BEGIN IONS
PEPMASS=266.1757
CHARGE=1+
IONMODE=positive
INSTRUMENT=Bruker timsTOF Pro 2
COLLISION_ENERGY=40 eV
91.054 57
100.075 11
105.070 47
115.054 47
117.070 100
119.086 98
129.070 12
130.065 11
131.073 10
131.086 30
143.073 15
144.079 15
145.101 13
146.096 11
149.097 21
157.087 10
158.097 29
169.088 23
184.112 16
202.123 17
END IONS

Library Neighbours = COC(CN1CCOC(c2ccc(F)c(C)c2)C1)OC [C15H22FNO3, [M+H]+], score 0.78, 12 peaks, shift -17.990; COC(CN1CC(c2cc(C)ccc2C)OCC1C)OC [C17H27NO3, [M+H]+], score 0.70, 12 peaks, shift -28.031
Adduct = [M+H]+
Candidate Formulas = C8H23N7OS (-0.2 ppm), C15H23NO3 (+2.4 ppm), C10H24ClN5O (+5.6 ppm), C9H24N5O2P (+6.3 ppm), C8H20FN7O2 (+8.2 ppm); 8 CHNOPSFCl formulas within 10 ppm
Formula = C15H23NO3
Fragments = 119.086 C9H11+, 117.070 C9H9+, 91.054 C7H7+
Smiles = COC(CN1CCOC(c2ccccc2C)C1)OC
Name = 4-(2,2-dimethoxyethyl)-2-(2-methylphenyl)morpholine
